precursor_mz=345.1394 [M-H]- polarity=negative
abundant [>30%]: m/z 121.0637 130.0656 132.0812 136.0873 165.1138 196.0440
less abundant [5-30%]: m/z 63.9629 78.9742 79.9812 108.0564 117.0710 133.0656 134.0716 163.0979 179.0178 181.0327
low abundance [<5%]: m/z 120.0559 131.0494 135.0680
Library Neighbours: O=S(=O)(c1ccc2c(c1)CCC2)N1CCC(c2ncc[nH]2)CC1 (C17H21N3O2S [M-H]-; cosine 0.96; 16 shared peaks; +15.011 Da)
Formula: C17H22N4O2S
Precursor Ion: C17H21N4O2S-
Fragments: 196.0440 C9H10NO2S-, 181.0327 C9H9O2S-, 165.1138 C8H13N4-, 163.0979 C8H11N4-, 136.0873 C7H10N3-, 117.0710 C9H9-, 108.0564 C5H6N3-, 79.9812 H2NO2S-
Rdbe: 9
Groups: sulfonamide, benzene ring, piperidine
Smiles: n1c(C2CCN(S(=O)(=O)c3ccc4c(c3)CCC4)CC2)n[nH]c1C
Instrument: Bruker timsTOF Pro 2
Collision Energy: 60 eV
Ccs: 178.8
